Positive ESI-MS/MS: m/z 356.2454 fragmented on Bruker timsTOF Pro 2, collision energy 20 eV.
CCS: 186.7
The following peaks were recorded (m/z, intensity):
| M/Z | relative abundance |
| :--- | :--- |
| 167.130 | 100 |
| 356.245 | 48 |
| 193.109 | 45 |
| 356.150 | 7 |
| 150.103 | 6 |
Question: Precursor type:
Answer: [M+H]+
Question: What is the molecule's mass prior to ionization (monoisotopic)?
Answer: 355.2372
Question: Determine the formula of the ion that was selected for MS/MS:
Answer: C20H30N5O+
Question: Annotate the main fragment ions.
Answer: 193.109 C9H13N4O+, 167.130 C8H15N4+, 150.103 C8H12N3+
Question: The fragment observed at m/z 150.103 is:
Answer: C8H12N3+
Question: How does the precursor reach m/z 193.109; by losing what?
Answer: C11H17N
Question: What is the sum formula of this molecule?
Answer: C20H29N5O
Question: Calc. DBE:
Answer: 9
Question: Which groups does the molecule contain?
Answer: urea, benzene ring
Question: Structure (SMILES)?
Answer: CC(C)c1ccc(CCNC(=O)NCc2nnc3n2CCCCC3)cc1
